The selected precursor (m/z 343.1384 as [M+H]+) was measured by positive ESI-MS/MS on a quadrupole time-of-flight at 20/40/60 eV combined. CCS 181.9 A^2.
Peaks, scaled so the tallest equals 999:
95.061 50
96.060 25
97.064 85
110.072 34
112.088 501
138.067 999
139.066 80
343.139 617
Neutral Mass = 342.1304
Precursor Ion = C15H18F3N4O2+
Fragments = 112.088 C5H10N3+
Formula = C15H17F3N4O2
Rdbe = 8
Groups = methoxy; urea; benzene ring; pyrazole; aryl fluoride
Smiles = c1cc(C(NC(=O)Nc2cc(C)nn2C)C(F)F)cc(F)c1OC
